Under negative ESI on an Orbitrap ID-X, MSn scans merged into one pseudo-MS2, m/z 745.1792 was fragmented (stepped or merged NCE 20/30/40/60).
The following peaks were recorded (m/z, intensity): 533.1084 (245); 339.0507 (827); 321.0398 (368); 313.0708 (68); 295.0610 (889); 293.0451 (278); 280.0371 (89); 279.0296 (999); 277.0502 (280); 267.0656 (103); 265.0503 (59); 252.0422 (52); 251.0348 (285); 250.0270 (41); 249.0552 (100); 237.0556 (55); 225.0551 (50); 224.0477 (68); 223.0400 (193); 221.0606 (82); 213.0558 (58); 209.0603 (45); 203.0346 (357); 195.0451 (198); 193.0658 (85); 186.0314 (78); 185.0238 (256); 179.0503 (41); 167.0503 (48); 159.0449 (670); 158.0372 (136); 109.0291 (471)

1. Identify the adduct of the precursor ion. [M-H]-
2. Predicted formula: C38H34O16
3. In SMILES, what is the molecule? COC(=O)C(Cc1ccc(O)c(O)c1)OC(=O)C=Cc1ccc(O)c2c1C(C(=O)OC(Cc1ccc(O)c(O)c1)C(=O)OC)C(c1ccc(O)c(O)c1)O2
4. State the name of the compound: Dimethyl lithospermate B
5. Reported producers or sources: Salvia przewalskii, Cynoglossum stylosum
